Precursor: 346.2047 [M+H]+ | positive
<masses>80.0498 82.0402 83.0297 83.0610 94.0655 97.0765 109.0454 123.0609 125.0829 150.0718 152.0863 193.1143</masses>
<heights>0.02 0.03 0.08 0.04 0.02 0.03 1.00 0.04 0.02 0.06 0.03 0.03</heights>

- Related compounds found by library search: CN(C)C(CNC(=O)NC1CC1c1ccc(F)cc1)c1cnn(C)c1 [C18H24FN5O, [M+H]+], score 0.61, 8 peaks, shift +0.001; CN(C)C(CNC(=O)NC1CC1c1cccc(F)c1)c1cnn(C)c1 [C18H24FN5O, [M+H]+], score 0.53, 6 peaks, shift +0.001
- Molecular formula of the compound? C18H24FN5O
- What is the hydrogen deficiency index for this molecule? 9
- Propose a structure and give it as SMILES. CC(C)(C)n1cc(CN2CCN(Cc3cccc(F)c3)C(=O)C2)nn1
- MS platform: Bruker timsTOF Pro 2
- Collision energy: 60 eV
- CCS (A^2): 184.4
